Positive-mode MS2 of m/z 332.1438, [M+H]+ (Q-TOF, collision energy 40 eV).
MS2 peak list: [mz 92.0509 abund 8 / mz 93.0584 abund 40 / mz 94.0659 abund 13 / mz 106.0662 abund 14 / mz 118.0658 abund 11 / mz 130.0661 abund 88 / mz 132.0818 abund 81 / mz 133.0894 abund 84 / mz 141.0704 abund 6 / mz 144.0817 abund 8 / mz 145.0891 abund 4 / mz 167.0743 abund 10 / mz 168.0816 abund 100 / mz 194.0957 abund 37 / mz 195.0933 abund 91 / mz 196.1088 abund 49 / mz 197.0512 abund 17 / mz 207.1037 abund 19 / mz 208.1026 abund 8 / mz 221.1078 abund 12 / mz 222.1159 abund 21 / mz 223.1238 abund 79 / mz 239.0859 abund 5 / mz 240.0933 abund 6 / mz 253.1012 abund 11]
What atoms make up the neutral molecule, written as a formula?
C17H21N3O2S
Which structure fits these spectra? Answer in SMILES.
CN(C)S(=O)(=O)c1ccc2c(c1)N(Cc1ccccn1)CCC2
